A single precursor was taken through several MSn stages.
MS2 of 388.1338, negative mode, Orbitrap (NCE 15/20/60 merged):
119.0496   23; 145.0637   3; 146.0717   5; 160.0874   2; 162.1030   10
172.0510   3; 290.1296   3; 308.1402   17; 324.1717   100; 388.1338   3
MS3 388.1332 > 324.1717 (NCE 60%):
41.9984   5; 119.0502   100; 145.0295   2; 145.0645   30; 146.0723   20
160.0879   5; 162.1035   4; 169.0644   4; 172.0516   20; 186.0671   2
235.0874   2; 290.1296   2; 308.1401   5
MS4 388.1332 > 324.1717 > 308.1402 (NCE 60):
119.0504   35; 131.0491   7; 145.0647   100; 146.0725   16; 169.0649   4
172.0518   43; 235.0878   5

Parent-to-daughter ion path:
C19H22N3O4S- -(O2S)-> C19H22N3O2- -(CH4)-> C18H18N3O2-
Which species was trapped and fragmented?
[M-H]-
Which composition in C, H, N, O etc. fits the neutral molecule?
C19H23N3O4S
Compound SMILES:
COc1ccc(CCC(=O)Nc2cc3c(cc2C)N(C)S(=O)(=O)N3C)cc1
